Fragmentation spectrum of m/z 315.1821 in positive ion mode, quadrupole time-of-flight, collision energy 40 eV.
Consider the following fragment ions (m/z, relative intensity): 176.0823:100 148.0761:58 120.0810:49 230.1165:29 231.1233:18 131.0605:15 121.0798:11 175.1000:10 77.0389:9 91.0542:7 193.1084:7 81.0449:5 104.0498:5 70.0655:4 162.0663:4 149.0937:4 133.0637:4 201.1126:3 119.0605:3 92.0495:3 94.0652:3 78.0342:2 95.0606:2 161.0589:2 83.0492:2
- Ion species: [M+H]+
- Based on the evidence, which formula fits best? C17H22N4O2
- Annotation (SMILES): C#CC(NC(=O)c1ccc(N2CCCC2)nn1)C1CCOCC1
- Assigned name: N-[1-(oxan-4-yl)prop-2-yn-1-yl]-6-(pyrrolidin-1-yl)pyridazine-3-carboxamide
